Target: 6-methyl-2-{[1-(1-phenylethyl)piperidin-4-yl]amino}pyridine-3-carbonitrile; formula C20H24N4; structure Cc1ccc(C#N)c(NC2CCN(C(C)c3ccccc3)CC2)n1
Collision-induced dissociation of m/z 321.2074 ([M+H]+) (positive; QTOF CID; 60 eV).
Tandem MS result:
s (30-100%): [105.0704]
m (5-30%): [77.0392 79.0548 103.0548]
w (0-5%): [134.0720]
CCS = 179.6
